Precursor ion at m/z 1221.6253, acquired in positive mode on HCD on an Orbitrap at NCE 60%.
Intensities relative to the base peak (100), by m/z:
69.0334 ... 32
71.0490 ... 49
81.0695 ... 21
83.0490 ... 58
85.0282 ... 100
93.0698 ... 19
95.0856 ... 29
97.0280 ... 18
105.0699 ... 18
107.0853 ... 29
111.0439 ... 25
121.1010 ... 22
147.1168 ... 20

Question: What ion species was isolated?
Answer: [M+H]+
Question: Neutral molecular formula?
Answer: C59H96O26
Question: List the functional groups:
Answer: ester, alcohol, glycoside, steroid-type tetracycle
Question: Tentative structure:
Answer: C=C(C)C1CCC2(C(=O)OC3OC(COC4OC(CO)C(OC5OC(C)C(O)C(O)C5O)C(O)C4O)C(O)C(O)C3O)CCC3(C)C(CCC4C5(C)CCC(OC6OCC(O)C(O)C6OC6OC(C)C(O)C(O)C6O)C(C)(CO)C5CCC43C)C12
Question: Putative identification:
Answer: Anemoside B4
